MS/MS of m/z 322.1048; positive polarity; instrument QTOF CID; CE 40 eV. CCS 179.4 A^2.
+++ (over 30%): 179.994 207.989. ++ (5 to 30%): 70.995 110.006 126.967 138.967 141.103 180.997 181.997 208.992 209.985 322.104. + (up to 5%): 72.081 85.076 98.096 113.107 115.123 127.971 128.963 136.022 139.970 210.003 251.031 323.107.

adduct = [M+H]+
candidate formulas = C7H21ClFN7S2 (+0.9 ppm), C13H20ClNO6 (-1.2 ppm), C15H19N3OS2 (+1.8 ppm), C16H20NO2PS (+7.1 ppm); 62 CHNOPSFCl formulas within 10 ppm
formula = C15H19N3OS2
groups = amide, tertiary amine, piperazine, thiophene, thiazole
smiles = Cc1nc(-c2ccsc2)sc1C(=O)N1CCN(C)CC1C
